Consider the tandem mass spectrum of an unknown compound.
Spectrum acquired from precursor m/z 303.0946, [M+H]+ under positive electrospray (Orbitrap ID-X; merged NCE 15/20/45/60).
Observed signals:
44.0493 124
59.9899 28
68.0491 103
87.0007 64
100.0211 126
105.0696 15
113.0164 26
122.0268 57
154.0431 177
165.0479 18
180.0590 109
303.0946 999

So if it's [M+H]+, the molecule itself is 303.0946 - 1.0073 = 302.0873 Da.
Mass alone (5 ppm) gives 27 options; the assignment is C11H18N4O2S2, error +0.7 ppm, RDBE 5.
Product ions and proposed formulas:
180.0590 C8H10N3S+, loss of C3H9NO2S
154.0431 C6H8N3S+, loss of C5H11NO2S
122.0268 C3H8NO2S+, loss of C8H11N3S
100.0211 C4H6NS+, loss of C7H13N3O2S
87.0007 C2H3N2S+, loss of C9H16N2O2S
68.0491 C4H6N+, loss of C7H13N3O2S2
44.0493 C2H6N+, loss of C9H13N3O2S2
Identified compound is N-{[1-(3-cyclopropyl-1,2,4-thiadiazol-5-yl)azetidin-3-yl]methyl}-N-methylmethanesulfonamide; C11H18N4O2S2; CN(CC1CN(c2nc(C3CC3)ns2)C1)S(C)(=O)=O
